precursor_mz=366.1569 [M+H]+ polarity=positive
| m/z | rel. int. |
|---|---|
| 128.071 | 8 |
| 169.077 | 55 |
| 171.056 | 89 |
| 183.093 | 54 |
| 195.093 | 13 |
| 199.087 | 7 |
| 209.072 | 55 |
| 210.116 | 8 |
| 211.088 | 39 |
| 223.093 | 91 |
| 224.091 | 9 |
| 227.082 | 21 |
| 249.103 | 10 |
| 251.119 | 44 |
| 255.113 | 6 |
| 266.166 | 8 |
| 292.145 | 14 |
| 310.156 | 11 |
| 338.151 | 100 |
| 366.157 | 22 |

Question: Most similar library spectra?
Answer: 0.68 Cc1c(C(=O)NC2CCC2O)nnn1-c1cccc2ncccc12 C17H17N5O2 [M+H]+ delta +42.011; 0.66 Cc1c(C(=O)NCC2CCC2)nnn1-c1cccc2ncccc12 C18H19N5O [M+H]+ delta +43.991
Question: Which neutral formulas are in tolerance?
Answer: C18H27Cl2F2N (+2.1 ppm), C19H19N5O3 (+2.3 ppm), C11H20F5N5O3 (+2.7 ppm), C15H24FNO8 (+2.8 ppm), C11H26F3N5OS2 (-9.5 ppm); 70 CHNOPSFCl formulas within 10 ppm
Question: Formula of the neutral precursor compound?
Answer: C19H19N5O3
Question: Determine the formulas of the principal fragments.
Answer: 128.071 C6H10NO2+
Question: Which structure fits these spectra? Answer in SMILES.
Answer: Cc1c(C(=O)N(C2CC2)C(C)C(=O)O)nnn1-c1cccc2ncccc12
Question: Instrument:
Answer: Bruker timsTOF Pro 2
Question: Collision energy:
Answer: 20 eV
Question: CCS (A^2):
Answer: 196.3
